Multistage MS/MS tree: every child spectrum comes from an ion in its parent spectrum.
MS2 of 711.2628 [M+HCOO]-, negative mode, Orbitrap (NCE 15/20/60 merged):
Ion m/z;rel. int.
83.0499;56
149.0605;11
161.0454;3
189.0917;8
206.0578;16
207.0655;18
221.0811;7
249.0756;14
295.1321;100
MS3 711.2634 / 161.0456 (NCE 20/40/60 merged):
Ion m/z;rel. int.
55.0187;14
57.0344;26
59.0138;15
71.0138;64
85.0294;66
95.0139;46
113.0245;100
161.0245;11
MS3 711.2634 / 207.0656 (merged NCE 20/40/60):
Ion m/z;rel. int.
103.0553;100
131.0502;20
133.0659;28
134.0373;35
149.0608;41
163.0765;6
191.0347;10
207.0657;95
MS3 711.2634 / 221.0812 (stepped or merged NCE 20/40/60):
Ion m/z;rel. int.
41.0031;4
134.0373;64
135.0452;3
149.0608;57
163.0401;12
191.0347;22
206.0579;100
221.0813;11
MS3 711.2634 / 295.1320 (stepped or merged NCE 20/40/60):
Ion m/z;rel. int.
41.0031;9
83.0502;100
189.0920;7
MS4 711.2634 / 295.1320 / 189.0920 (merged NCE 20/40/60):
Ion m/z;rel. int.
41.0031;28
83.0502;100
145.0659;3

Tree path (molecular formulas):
C37H43O14-, minus C31H34O9 gives C6H9O5-
C37H43O14-, minus C26H32O10 gives C11H11O4-
C37H43O14-, minus C25H30O10 gives C12H13O4-
C37H43O14-, minus C18H24O11 gives C19H19O3-, minus C7H6O gives C12H13O2-
formula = C36H42O12
class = Linear diarylheptanoids
smiles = COc1ccc(C=CC(=O)OCC2OC(OC(CCc3ccc(O)cc3)CC(=O)CCc3ccc(O)cc3)C(O)C(O)C2O)cc1OC
